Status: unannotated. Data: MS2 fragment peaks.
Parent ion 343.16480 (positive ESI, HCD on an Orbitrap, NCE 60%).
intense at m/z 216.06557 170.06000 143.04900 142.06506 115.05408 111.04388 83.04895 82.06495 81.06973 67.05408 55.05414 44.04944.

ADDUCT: [M+H]+
NEUTRAL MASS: 342.1580
FORMULA: C19H22N2O4
NAME: N-[4-(2-hydroxyethyl)oxan-4-yl]-4H,5H-naphtho[2,1-d][1,2]oxazole-3-carboxamide
SMILES: O=C(NC1(CCO)CCOCC1)c1noc2c1CCc1ccccc1-2
